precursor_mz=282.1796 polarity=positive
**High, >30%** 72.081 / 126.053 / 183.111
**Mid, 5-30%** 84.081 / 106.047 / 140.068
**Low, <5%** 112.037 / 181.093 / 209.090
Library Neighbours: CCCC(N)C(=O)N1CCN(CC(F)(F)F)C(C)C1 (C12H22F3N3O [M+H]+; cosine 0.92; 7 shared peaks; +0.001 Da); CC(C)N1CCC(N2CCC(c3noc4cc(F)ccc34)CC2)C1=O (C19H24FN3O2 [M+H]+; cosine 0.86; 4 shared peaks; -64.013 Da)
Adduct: [M+H]+
Candidate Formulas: C8H24N7O2P (-2.1 ppm), C9H24ClN7O (-2.7 ppm), C12H22F3N3O (+2.9 ppm), C15H21F2N3 (+7.0 ppm); 11 CHNOPSFCl formulas within 10 ppm
Formula: C12H22F3N3O
Fragments: 183.111 C7H14F3N2+; 126.053 C4H7F3N+; 72.081 C4H10N+
Rdbe: 2
Smiles: CC(C)C(N)C(=O)N1CCN(CC(F)(F)F)C(C)C1
Instrument: Bruker timsTOF Pro 2
Collision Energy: 40 eV
Ccs: 163.3
